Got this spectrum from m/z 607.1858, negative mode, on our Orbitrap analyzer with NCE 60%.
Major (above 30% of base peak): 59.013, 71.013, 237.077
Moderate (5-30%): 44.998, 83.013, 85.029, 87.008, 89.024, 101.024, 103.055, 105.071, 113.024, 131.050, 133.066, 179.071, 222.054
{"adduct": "[M+HCOO]-", "neutral_mass": "562.1898", "formula": "C24H34O15", "rdbe": "8", "name": "Glomeratose A", "smiles": "COc1cc(C=CC(=O)OC2C(O)C(CO)OC2(CO)OC2OC(CO)C(O)C(O)C2O)cc(OC)c1OC"}
